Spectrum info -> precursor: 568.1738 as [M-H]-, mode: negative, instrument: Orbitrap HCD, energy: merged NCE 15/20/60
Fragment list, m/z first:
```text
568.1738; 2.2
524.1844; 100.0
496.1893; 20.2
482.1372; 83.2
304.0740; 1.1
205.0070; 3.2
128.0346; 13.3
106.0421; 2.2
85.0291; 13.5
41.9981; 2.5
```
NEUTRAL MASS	569.1832
PRECURSOR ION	C28H30N3O8S-
FRAGMENTS	524.1844 C27H30N3O6S-; 496.1893 C26H30N3O5S-; 85.0291 C4H5O2-
NEUTRAL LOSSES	CO2 (carbon dioxide) to 524.1844
DIAGNOSTIC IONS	41.9981 = cyanate
FORMULA	C28H31N3O8S
RDBE	15
GROUPS	carboxylic acid; methoxy; benzene ring; thiophene; pyrimidine
SMILES	COc1ccccc1C(Cn1c(=O)n(C(C)(C)C(=O)O)c(=O)c2c(C)c(-c3ncco3)sc21)OC1CCOCC1
NAME	Firsocostat
